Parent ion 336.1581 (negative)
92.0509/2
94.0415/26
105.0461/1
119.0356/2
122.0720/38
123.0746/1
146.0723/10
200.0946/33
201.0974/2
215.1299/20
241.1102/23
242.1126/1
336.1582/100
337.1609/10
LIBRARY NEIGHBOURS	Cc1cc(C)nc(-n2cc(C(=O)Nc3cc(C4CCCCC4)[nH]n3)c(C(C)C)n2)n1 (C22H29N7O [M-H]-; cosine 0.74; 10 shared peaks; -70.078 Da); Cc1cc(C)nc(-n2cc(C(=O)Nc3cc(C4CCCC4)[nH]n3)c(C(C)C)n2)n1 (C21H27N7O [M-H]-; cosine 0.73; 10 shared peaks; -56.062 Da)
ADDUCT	[M-H]-
FORMULA	C17H19N7O
PRECURSOR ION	C17H18N7O-
SMILES	Cc1cc(C)nc(-n2cc(C(=O)Nc3ccnnc3)c(C(C)C)n2)n1
INSTRUMENT	Bruker timsTOF Pro 2
COLLISION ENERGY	20/40/60 eV combined
CCS	192.3
